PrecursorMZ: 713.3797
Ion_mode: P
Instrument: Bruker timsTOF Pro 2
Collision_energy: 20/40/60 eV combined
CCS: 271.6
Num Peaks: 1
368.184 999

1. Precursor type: [2M+Na]+
2. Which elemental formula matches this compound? C20H27NO4
3. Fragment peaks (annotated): 368.184 C20H27NNaO4+
